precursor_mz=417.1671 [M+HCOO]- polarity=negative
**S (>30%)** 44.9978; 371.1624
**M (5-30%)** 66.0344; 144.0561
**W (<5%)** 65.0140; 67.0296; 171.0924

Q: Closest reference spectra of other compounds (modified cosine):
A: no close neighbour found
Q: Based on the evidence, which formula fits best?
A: C21H20N6O
Q: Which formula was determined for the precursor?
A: C22H21N6O3-
Q: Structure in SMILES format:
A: Cc1c(C(=O)NCc2ccc(-n3ccnc3)nc2)cnn1Cc1ccccc1
Q: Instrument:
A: Orbitrap ID-X
Q: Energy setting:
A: NCE 15/20/60 merged
